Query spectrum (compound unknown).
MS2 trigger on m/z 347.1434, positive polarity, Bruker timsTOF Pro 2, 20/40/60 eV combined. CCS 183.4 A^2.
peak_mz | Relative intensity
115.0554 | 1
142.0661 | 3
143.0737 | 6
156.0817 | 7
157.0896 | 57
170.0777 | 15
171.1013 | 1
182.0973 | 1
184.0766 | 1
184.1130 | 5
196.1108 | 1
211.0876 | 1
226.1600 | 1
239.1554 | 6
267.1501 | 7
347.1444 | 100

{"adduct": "[M+H]+", "neutral_mass": "346.1351", "precursor_ion": "C18H23N2O3S+", "fragments": "267.1501 C17H19N2O+; 239.1554 C16H19N2+; 143.0737 C10H9N+", "formula": "C18H22N2O3S", "rdbe": "9", "groups": "amide; benzene ring; pyridine; piperidine", "smiles": "Cc1ccc2cc(C(=O)N3CCCCC3CS(C)(=O)=O)ccc2n1"}
